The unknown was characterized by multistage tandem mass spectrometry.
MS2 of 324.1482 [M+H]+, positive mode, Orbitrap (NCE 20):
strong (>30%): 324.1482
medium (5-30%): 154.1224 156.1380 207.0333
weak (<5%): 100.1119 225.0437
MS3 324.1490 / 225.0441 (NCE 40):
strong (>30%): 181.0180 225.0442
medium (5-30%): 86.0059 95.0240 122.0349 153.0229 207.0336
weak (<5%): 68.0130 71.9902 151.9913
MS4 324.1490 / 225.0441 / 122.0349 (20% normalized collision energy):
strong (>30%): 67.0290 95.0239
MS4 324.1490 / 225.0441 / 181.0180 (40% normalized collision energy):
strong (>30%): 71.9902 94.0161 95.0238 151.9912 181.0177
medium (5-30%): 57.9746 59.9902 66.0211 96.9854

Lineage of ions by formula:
C14H22N5O2S+, minus C6H13N gives C8H9N4O2S+, minus C2H4O gives C6H5N4OS+
{"formula": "C14H21N5O2S", "smiles": "C1C(CNc2nnc(-c3ccon3)s2)OCCN1CC(C)C", "name": "N-{[4-(2-methylpropyl)morpholin-2-yl]methyl}-5-(1,2-oxazol-3-yl)-1,3,4-thiadiazol-2-amine"}
